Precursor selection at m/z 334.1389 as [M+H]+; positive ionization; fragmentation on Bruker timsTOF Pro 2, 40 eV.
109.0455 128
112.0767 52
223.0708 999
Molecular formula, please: C17H20FN3OS
Assign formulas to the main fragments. 223.0708 C11H12FN2S+, 112.0767 C6H10NO+, 109.0455 C7H6F+
Any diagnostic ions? 109.0455 = fluorobenzyl
Functional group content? amide, primary amine, benzene ring, thiazole, aryl fluoride
What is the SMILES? Cc1nc(NC(=O)C2CCC(N)C2)sc1Cc1ccccc1F
